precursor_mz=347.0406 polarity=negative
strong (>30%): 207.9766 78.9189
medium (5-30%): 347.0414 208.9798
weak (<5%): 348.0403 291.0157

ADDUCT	[M-H]-
NEUTRAL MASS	348.0473
FORMULA	C16H17BrN2O2
FRAGMENTS	207.9766 C9H7BrN-; 78.9189 Br-
DIAGNOSTIC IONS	78.9189 = bromide
RDBE	9
SMILES	Cc1ccc(Br)c2[nH]c(C(=O)NC3CC4CCC3O4)cc12
NAME	rac-7-bromo-4-methyl-N-[(1R,2S,4S)-7-oxabicyclo[2.2.1]heptan-2-yl]-1H-indole-2-carboxamide
INSTRUMENT	Bruker timsTOF Pro 2
COLLISION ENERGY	40 eV
CCS	178.4
